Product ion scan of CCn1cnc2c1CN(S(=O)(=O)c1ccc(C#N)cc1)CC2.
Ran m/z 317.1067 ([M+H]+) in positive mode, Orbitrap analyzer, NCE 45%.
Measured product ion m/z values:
{"peaks": [[81.033,2],[95.060,6,"C5H7N2+"],[96.068,23,"C5H8N2+"],[99.091,3],[109.076,2,"C6H9N2+"],[122.084,8,"C7H10N2+"],[123.091,100,"C7H11N2+"],[124.099,79,"C7H12N2+"],[150.102,11,"C8H12N3+"],[151.110,8,"C8H13N3+"],[317.107,23,"C15H17N4O2S+"]]}
